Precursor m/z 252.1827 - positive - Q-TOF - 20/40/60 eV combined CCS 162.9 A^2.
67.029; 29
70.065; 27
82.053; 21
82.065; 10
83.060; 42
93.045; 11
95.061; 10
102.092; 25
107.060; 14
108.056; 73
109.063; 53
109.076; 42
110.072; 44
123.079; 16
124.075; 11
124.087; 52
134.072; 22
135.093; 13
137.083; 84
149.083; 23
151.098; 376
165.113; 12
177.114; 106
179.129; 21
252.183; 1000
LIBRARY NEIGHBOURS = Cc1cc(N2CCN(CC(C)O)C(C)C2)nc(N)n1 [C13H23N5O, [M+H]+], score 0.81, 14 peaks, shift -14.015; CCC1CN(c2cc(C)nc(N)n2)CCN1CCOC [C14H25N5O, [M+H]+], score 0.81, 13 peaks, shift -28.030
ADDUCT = [M+H]+
CANDIDATE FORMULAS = C9H22FN5O2 (-1.3 ppm), C12H21N5O (+3.2 ppm), C10H26N3O2P (-3.3 ppm), C11H26ClN3O (-4.0 ppm); 5 CHNOPSFCl formulas within 10 ppm
FORMULA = C12H21N5O
FRAGMENTS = 177.114 C9H13N4+; 151.098 C7H11N4+; 137.083 C6H9N4+; 109.063 C7H9O+; 108.056 C5H6N3+
SMILES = C1CN(CCOC)CCN1c1cc(C)nc(N)n1
